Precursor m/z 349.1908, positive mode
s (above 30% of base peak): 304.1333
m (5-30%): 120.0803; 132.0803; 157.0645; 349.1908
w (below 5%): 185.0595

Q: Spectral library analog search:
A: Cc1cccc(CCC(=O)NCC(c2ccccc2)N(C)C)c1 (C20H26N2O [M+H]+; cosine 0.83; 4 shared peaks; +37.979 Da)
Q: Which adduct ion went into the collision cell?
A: [M+H]+
Q: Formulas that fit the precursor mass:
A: C22H24N2O2 (-0.7 ppm), C15H29F4O2P (-1.7 ppm), C15H21FN8O (+3.7 ppm); 20 CHNOPSFCl formulas within 5 ppm
Q: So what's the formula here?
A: C22H24N2O2
Q: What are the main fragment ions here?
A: 304.1333 C20H18NO2+, 185.0595 C12H9O2+, 157.0645 C11H9O+, 132.0803 C9H10N+, 120.0803 C8H10N+
Q: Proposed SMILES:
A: CN(C)C(CNC(=O)COc1ccc2ccccc2c1)c1ccccc1
Q: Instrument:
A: Orbitrap ID-X
Q: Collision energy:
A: NCE 20%
